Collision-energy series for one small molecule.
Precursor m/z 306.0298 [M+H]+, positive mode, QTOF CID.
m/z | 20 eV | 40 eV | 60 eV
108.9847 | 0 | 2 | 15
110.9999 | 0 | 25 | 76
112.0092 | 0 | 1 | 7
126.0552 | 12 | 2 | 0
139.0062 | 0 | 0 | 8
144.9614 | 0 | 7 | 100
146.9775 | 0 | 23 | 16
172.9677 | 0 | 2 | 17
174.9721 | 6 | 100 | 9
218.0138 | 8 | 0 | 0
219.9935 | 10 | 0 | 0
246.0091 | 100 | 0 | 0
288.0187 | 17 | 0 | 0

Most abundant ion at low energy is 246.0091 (C10H10Cl2NO2+); at high energy it is 144.9614 (C6H3Cl2+).
Which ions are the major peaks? 288.0187 C12H12Cl2NO3+; 246.0091 C10H10Cl2NO2+; 219.9935 C8H8Cl2NO2+; 174.9721 C7H5Cl2O+; 146.9775 C6H5Cl2+; 144.9614 C6H3Cl2+; 126.0552 C6H8NO2+; 110.9999 C6H4Cl+
Formula: C12H13Cl2NO4
SMILES: CC(CC(=O)O)NC(=O)COc1ccc(Cl)cc1Cl
Known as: 3-[2-(2,4-dichlorophenoxy)acetamido]butanoic acid
